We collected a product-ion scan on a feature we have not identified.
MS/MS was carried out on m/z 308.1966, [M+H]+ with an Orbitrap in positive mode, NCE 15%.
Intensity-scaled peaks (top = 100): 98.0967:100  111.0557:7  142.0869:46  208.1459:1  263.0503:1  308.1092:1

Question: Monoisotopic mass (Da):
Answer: 307.1896
Question: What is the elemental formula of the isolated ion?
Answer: C16H26N3O3+
Question: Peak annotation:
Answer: 142.0869 C7H12NO2+, 111.0557 C5H7N2O+, 98.0967 C6H12N+
Question: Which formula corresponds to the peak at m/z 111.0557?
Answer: C5H7N2O+
Question: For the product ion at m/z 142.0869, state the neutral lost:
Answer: C9H14N2O
Question: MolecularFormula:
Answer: C16H25N3O3
Question: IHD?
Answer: 6
Question: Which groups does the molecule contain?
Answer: carbamate; piperidine
Question: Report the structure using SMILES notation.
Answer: c1(C)ccc(OCC2CCN(C(=O)OC(C)(C)C)CC2)nn1
